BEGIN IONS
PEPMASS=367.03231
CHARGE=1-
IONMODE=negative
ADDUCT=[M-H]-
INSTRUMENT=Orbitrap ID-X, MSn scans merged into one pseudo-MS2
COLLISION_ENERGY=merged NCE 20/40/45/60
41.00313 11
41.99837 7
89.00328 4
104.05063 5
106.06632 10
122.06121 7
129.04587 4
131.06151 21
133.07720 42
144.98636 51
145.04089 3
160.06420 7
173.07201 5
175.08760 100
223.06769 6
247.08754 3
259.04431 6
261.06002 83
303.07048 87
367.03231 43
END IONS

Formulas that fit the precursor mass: C14H16ClF3N2S2 (+0.1 ppm), C16H14ClFN2O3S (-0.5 ppm), C8H16Cl2F2N6O2S (-1.3 ppm), C11H14ClF5N2O2S (+3.0 ppm); 93 CHNOPSFCl formulas within 5 ppm
Which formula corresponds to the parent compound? C16H14ClFN2O3S
For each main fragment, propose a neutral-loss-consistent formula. 175.08760 C10H11N2O-, 160.06420 C9H8N2O-, 133.07720 C8H9N2-, 131.06151 C8H7N2-, 106.06632 C7H8N-, 104.05063 C7H6N-, 41.99837 CNO-, 41.00313 C2HO-
Key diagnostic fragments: 41.99837 = cyanate
Substructure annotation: amide, aniline nitrogen, sulfonamide, benzene ring, aryl fluoride, aryl chloride
Candidate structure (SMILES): CC(=O)N1Cc2ccc(NS(=O)(=O)c3cc(F)cc(Cl)c3)cc2C1
